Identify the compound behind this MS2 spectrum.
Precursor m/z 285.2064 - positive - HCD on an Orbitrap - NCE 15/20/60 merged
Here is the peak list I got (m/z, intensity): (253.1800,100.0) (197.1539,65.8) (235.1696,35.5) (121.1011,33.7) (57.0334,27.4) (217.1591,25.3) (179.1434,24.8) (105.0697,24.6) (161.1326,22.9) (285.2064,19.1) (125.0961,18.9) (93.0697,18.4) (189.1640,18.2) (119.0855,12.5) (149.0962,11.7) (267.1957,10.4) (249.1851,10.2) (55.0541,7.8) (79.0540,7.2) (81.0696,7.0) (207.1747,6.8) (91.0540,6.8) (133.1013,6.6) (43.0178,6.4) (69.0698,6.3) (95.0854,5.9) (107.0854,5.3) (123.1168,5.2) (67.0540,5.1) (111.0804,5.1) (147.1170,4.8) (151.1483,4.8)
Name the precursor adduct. [M+H]+
Molecular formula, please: C16H28O4
Structural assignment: CCCCCCC1OC23OC1CCC2CCC(O)C3O
